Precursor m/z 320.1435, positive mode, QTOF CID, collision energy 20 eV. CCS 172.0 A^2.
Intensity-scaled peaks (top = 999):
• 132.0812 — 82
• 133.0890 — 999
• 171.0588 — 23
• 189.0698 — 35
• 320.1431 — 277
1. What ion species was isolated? [M+H]+
2. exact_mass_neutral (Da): 319.1354
3. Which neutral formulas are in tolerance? C14H15F2N7 (+1.6 ppm), C16H21N3O2S (+2.4 ppm), C9H21F3N5O2P (-7.1 ppm), C18H22ClNO2 (+7.3 ppm), C13H25N3O2S2 (-8.1 ppm); 43 CHNOPSFCl formulas within 10 ppm
4. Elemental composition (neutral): C16H21N3O2S
5. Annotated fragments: 133.0890 C9H11N+; 132.0812 C9H10N+
6. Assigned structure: Cc1cccc2c1N(S(=O)(=O)c1cn(CC(C)C)cn1)CC2
7. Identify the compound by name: 7-methyl-1-{[1-(2-methylpropyl)-1H-imidazol-4-yl]sulfonyl}-2,3-dihydro-1H-indole
